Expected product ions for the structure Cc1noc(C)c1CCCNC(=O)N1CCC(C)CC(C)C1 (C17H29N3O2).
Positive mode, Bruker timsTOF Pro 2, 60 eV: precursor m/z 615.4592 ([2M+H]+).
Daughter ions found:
> 30 %:
128.144 [C8H18N+]; 154.123 [C9H16NO+]
5–30 %:
112.075 [C6H10NO+]
≤ 5 %:
69.069 [C5H9+]
Ion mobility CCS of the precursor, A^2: 245.5
